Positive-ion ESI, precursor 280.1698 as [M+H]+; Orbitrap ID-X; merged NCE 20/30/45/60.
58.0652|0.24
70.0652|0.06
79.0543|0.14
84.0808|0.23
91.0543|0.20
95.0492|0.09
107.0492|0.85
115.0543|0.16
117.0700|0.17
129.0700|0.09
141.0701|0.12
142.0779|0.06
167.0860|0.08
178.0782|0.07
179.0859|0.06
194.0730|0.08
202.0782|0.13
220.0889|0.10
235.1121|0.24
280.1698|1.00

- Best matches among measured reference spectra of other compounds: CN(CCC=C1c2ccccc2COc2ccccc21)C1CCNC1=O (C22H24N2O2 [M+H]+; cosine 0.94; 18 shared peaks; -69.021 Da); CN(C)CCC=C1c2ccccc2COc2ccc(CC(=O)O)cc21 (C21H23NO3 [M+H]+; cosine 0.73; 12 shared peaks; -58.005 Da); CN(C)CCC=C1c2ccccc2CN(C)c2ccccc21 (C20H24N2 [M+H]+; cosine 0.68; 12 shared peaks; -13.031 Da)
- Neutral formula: C19H21NO
- For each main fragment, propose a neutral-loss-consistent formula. 235.1121 C17H15O+, 107.0492 C7H7O+, 58.0652 C3H8N+
- Mass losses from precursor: C2H7N (dimethylamine or ethylamine) to 235.1121
- Hallmark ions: 91.0543 = benzyl/tropylium, 58.0652 = dimethyliminium
- Classification: Dibenzoxepines
- Write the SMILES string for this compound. CN(C)CCC=C1c2ccccc2COc2ccccc21
- Which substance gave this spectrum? doxepin
